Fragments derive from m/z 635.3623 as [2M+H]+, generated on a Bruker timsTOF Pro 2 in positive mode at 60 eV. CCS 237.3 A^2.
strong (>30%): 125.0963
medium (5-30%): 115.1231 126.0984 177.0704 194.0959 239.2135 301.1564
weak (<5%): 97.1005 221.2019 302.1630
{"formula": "C14H27N3O3S", "groups": "amide; sulfonamide; piperidine", "smiles": "CC1(C)C(C(=O)N2CCCC(CNS(N)(=O)=O)C2)C1(C)C"}
